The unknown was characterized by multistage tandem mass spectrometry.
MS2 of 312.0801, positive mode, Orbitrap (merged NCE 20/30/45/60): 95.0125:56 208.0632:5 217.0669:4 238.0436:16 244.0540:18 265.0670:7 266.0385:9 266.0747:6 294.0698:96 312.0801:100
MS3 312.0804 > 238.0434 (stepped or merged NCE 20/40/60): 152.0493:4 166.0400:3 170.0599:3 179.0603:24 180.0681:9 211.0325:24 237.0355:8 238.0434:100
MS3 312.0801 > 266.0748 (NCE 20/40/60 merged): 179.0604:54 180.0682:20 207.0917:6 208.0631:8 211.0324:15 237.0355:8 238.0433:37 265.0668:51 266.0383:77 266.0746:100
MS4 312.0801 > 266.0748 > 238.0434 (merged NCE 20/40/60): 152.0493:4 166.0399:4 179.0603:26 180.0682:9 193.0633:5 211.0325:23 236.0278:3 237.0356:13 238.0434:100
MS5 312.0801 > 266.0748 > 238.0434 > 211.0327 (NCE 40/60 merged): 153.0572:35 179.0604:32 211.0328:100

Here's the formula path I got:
C16H14N3O2S+ -(C3H6O2)-> C13H8N3S+
C16H14N3O2S+ -(CH2O2)-> C15H12N3S+ -(C2H4)-> C13H8N3S+ -(CHN)-> C12H7N2S+
Adduct	[M+H]+
Formula	C16H13N3O2S
Smiles	O=C(Nc1ccccc1-c1cn2c(n1)SCC2)c1ccco1
